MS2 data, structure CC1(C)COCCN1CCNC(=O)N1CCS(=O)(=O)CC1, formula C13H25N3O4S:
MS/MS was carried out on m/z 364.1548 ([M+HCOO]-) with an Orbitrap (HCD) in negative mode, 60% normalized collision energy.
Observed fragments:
41.9981 4 CNO-
44.9977 100
63.9619 31 O2S-
64.9697 5 HO2S-
70.0657 3 C4H8N-
134.0275 6 C4H8NO2S-
